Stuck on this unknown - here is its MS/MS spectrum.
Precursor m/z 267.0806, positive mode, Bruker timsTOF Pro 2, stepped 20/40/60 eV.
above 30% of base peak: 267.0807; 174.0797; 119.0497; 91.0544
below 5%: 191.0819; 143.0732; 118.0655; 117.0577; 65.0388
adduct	[M+H]+
formula	C12H14N2O3S
smiles	CCS(=O)(=O)Cc1noc(-c2cccc(C)c2)n1
